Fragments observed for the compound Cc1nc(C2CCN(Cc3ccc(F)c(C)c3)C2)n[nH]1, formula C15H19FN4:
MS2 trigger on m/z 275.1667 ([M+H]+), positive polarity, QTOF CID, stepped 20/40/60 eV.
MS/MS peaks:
strong (>30%): 123.061 275.167
medium (5-30%): 77.039 103.054 151.098
weak (<5%): 84.056 97.045 255.160
